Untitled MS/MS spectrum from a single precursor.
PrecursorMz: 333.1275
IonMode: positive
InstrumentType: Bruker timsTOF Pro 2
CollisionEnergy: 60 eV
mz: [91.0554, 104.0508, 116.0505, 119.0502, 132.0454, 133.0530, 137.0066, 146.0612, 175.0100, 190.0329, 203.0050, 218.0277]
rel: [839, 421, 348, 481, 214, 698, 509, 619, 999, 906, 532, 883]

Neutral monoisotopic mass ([M+H]+): 333.1275 - 1.0073 = 332.1202 Da
Neutral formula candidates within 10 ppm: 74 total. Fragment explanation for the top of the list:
C10H20N8OS2 +0.2 ppm, 67%
C15H14F2N6O +1.5 ppm, 81%
C17H20N2O3S +2.3 ppm, 100%
C14H19ClF2N4O -4.0 ppm, 61%
C12H21ClN6OS +4.9 ppm, 88%
Fragment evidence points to C17H20N2O3S; deviation +2.3 ppm, 9 rings plus double bonds.
Consistent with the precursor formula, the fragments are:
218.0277 C11H8NO2S+, loss of C6H13NO
203.0050 C10H5NO2S+, loss of C7H16NO
190.0329 C10H8NOS+, loss of C7H13NO2
175.0100 C9H5NOS+, loss of C8H16NO2
91.0554 C7H7+, loss of C10H14N2O3S
Substructures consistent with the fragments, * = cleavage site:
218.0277 *C(=O)c1csc(-c2ccccc2OC)n1
203.0050 *Oc1ccccc1-c1nc(C(*)=O)cs1
190.0329 *c1csc(-c2ccccc2OC)n1
175.0100 *Oc1ccccc1-c1nc(*)cs1
Record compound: N-[1-(hydroxymethyl)cyclopentyl]-2-(2-methoxyphenyl)-1,3-thiazole-4-carboxamide [C17H20N2O3S] COc1ccccc1-c1nc(C(=O)NC2(CO)CCCC2)cs1
